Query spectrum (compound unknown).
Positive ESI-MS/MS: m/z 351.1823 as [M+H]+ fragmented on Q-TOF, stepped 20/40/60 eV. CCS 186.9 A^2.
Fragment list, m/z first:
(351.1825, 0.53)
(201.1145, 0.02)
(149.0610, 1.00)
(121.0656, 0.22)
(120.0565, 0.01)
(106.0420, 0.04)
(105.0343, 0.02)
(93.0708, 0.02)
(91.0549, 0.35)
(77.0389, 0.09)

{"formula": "C20H22N4O2", "name": "1-(3-methoxy-4-methylbenzoyl)-4-{[1,2,4]triazolo[4,3-a]pyridin-3-yl}piperidine", "smiles": "COc1cc(C(=O)N2CCC(c3nnc4ccccn34)CC2)ccc1C"}
